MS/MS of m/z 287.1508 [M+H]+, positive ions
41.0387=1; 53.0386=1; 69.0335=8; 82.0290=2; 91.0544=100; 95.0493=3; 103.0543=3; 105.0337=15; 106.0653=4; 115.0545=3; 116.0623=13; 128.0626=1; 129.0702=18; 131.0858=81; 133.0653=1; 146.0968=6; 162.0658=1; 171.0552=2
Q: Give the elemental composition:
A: C15H18N4O2
Q: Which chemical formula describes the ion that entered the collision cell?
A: C15H19N4O2+
Q: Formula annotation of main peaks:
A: 131.0858 C10H11+; 129.0702 C10H9+; 91.0544 C7H7+
Q: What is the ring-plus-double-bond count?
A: 9
Q: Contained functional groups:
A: urea, benzene ring, pyrrolidine
Q: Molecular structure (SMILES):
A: Cc1nc(CNC(=O)N2CCCC2c2ccccc2)no1
Q: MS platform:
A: Orbitrap ID-X
Q: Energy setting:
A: NCE 60%
